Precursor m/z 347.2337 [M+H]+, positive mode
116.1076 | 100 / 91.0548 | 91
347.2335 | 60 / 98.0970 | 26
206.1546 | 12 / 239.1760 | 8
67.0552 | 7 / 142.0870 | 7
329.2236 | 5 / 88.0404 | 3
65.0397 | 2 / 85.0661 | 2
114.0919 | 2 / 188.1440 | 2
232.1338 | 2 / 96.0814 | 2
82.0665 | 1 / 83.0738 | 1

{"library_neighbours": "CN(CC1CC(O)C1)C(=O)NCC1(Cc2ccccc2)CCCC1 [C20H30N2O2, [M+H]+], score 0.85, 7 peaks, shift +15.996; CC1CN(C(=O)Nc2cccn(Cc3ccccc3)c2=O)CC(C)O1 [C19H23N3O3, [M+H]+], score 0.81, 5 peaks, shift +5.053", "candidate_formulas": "C13H30N8OS (+0.3 ppm), C20H30N2O3 (+2.3 ppm), C14H31N6O2P (+5.2 ppm), C13H27FN8O2 (+6.7 ppm), C15H28F2N6O (-8.2 ppm); 19 CHNOPSFCl formulas within 10 ppm", "formula": "C20H30N2O3", "precursor_ion": "C20H31N2O3+", "fragments": "239.1760 C13H23N2O2+; 206.1546 C13H20NO+; 116.1076 C6H14NO+; 98.0970 C6H12N+; 91.0548 C7H7+", "smiles": "CN(CC1CC(O)C1)C(=O)NC1CC(OCc2ccccc2)C1(C)C", "instrument": "Bruker timsTOF Pro 2", "collision_energy": "20/40/60 eV combined", "ccs": "192.6"}
